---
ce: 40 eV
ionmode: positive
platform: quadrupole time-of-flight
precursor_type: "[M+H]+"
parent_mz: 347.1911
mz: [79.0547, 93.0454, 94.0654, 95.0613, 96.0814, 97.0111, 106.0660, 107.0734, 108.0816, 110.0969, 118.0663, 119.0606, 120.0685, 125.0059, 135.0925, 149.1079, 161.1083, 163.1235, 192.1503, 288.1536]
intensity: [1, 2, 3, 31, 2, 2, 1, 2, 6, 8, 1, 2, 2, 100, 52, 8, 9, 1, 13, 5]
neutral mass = 346.1827
precursor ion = C18H27N4OS+
fragments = 192.1503 C11H18N3+; 161.1083 C10H13N2+; 135.0925 C8H11N2+; 125.0059 C6H5OS+; 95.0613 C5H7N2+
formula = C18H26N4OS
rdbe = 8
groups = amide; tertiary amine; piperidine; thiophene; pyrazole
smiles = Cc1ccc(C(=O)N(C)CC2CCCN(C)C2c2cnn(C)c2)s1
